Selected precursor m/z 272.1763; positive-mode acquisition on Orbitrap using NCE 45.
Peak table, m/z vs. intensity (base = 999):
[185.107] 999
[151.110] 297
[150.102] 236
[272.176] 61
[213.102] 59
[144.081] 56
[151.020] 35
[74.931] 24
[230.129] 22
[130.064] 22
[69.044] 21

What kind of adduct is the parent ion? [M+H]+. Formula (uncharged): C16H21N3O. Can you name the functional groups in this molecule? amide, benzene ring, pyrazole. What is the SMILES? Cc1nn(-c2ccccc2)c(C)c1CC(=O)NC(C)C.
